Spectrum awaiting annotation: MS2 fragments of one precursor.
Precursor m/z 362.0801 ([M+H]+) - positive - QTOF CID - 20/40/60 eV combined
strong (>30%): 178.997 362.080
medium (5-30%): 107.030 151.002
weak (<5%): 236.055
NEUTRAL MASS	361.0719
PRECURSOR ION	C17H17FN3OS2+
FRAGMENTS	178.997 C9H4FOS+; 151.002 C8H4FS+
FORMULA	C17H16FN3OS2
RDBE	11
GROUPS	amide; benzene ring; thiophene; thiazole; aryl fluoride
SMILES	O=C(c1cc2cc(F)ccc2s1)N1CCCN(c2nccs2)CC1
